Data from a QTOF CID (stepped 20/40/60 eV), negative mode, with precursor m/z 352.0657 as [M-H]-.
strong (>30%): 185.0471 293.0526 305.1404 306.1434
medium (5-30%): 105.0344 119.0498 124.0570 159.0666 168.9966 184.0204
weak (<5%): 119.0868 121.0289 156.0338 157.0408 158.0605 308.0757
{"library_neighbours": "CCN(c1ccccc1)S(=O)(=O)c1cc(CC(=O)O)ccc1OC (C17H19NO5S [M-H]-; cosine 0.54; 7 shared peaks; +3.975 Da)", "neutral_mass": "353.0733", "formula": "C16H16FNO5S", "fragments": "308.0757 C15H15FNO3S-; 168.9966 C7H5O3S-; 124.0570 C7H7FN-; 119.0498 C8H7O-; 105.0344 C7H5O-", "name": "2-{3-[(4-fluorophenyl)(methyl)sulfamoyl]-4-methoxyphenyl}acetic acid", "smiles": "COc1ccc(CC(=O)O)cc1S(=O)(=O)N(C)c1ccc(F)cc1"}
